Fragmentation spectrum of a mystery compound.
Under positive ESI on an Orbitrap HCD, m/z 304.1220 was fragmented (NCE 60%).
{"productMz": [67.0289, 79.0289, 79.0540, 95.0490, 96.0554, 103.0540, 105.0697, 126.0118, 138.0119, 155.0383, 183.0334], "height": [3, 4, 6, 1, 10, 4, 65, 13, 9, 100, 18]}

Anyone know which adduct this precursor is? [M+H]+. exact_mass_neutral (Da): 303.1154. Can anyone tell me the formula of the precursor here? C14H18N5OS+. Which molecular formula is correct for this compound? C14H17N5OS. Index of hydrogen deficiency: 9. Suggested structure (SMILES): CC(NC(=O)CSc1nc(N)cc(N)n1)c1ccccc1.
